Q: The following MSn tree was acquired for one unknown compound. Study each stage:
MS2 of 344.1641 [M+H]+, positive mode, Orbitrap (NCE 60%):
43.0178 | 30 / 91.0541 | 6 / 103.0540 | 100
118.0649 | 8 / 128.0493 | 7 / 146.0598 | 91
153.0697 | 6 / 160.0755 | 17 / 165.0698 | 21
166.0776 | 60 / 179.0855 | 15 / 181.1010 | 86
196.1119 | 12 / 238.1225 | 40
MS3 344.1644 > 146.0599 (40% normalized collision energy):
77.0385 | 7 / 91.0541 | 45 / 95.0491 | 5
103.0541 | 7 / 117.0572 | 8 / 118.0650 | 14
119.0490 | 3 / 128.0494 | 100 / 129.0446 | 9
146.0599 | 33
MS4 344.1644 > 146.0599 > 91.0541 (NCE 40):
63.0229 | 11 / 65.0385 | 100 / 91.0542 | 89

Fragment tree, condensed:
C23H22NO2+ -(C14H14O)-> C9H8NO+ -(C2HNO)-> C7H7+
Formula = C23H21NO2
Smiles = CC(=O)c1cccc(NC(=O)C(C)(c2ccccc2)c2ccccc2)c1
